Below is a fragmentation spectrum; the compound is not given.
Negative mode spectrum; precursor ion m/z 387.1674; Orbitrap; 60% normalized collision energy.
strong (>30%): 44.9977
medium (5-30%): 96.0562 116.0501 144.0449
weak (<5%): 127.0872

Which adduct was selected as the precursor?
[M+HCOO]-
Neutral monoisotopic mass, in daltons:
342.1692
Can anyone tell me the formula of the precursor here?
C19H23N4O5-
Annotated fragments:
144.0449 C9H6NO-; 116.0501 C8H6N-; 96.0562 C4H6N3-
What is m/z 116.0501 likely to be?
C8H6N-
The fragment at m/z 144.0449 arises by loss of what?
C10H17N3O4
Candidate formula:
C18H22N4O3
Rings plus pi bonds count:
10
Substructure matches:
amide; methoxy; benzene ring; pyrazole
Please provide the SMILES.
COCCn1cc(CNC(=O)C2Cc3ccccc3N2C(C)=O)cn1
Give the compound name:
(2S)-1-acetyl-N-{[1-(2-methoxyethyl)-1H-pyrazol-4-yl]methyl}-2,3-dihydro-1H-indole-2-carboxamide
